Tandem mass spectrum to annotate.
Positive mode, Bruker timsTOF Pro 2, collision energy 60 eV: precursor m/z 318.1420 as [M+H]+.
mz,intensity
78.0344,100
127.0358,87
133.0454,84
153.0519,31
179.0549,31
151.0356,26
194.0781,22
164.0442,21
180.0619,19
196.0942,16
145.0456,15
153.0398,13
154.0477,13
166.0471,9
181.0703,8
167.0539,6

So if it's [M+H]+, the molecule itself is 318.1420 - 1.0073 = 317.1347 Da.
38 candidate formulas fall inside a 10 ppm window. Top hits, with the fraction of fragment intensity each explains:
C14H18F3N3O2 -1.2 ppm, 97%
C17H17F2N3O +2.4 ppm, 100%
C15H22F2NO2P -2.8 ppm, 97%
C10H14F3N9 +7.2 ppm, 100%
While C17H17F2N3O and C10H14F3N9 explain an equal share of the peaks, the assignment goes to C17H17F2N3O (+2.4 ppm, RDBE 10).
Product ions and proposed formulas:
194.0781 C11H10F2N+, loss of C6H8N2O
179.0549 C10H7F2N+, loss of C7H11N2O
153.0519 C9H7F2+, loss of C8H11N3O
151.0356 C9H5F2+, loss of C8H13N3O
133.0454 C9H6F+, loss of C8H12FN3O
127.0358 C7H5F2+, loss of C10H13N3O
78.0344 C5H4N+, loss of C12H14F2N2O
Fragment-to-structure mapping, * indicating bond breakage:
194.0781 *C1CCN(C)C1c1ccc(F)c(F)c1
179.0549 *C1CCN(*)C1c1ccc(F)c(F)c1
127.0358 *C(*)c1ccc(F)c(F)c1
78.0344 *c1ccccn1
Best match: N-[2-(3,4-difluorophenyl)-1-methylpyrrolidin-3-yl]pyridine-2-carboxamide (C17H17F2N3O), SMILES CN1CCC(NC(=O)c2ccccn2)C1c1ccc(F)c(F)c1
